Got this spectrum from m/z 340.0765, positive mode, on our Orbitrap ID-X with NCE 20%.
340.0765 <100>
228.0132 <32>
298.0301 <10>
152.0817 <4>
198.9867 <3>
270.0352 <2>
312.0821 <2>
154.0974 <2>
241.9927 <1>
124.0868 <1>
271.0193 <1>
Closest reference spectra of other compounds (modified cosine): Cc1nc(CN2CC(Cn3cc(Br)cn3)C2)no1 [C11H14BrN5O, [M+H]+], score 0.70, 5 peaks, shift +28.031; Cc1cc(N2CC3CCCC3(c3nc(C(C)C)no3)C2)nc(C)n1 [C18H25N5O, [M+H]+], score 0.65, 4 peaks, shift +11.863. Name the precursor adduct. [M+H]+. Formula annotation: C13H18BrN5O. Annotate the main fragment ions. 298.0301 C10H13BrN5O+; 228.0132 C8H11BrN3+; 198.9867 C7H8BrN2+; 152.0817 C7H10N3O+. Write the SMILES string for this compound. CC(C)c1noc(CN2CC(Cn3cc(Br)cn3)C2)n1.
